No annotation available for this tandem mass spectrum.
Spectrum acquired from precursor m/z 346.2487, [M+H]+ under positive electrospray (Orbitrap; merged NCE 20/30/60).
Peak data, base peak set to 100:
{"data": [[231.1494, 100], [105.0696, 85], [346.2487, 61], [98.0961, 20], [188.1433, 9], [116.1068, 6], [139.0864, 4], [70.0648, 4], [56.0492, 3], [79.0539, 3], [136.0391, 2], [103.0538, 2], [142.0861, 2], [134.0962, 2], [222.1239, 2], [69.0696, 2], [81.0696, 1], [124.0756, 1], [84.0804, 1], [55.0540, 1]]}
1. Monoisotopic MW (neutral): 345.2416
2. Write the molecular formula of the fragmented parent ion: C20H32N3O2+
3. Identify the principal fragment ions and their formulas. 231.1494 C14H19N2O+; 188.1433 C13H18N+; 116.1068 C6H14NO+; 105.0696 C8H9+; 98.0961 C6H12N+
4. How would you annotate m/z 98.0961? C6H12N+
5. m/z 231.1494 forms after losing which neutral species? C6H13NO
6. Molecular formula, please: C20H31N3O2
7. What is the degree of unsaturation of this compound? 7
8. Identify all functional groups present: alcohol; tertiary amine; urea; benzene ring; piperidine
9. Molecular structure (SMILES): CC1(O)CCCN(C(=O)NC2CCN(CCc3ccccc3)CC2)C1
